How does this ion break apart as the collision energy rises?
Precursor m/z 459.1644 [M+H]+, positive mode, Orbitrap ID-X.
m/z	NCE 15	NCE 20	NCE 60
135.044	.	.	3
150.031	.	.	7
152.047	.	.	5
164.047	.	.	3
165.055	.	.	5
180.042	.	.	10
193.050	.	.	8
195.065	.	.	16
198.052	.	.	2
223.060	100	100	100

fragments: 223.060 C11H11O5+; 195.065 C10H11O4+; 180.042 C9H8O4+
formula: C24H26O9
class: Benzene and substituted derivatives / Benzophenones
smiles: COC(=O)c1cc(OC)cc(OC)c1C(=O)c1c(OC)cc2c(c1O)C1CCCC(C)(O2)O1
